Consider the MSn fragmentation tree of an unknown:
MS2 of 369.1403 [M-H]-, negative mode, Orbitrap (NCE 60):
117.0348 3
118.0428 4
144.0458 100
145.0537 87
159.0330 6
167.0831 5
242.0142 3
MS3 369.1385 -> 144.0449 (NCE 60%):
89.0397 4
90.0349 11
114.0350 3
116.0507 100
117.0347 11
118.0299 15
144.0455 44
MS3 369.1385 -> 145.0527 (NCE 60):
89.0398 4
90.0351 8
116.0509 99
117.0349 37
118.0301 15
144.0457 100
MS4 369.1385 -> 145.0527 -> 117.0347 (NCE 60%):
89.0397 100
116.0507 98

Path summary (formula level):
C19H21N4O2S- -(C10H15N3OS)-> C9H6NO-
Question: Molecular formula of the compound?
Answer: C19H22N4O2S
Question: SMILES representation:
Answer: COc1ccc2[nH]cc(CC(=O)NC3CCN(c4nccs4)CC3)c2c1
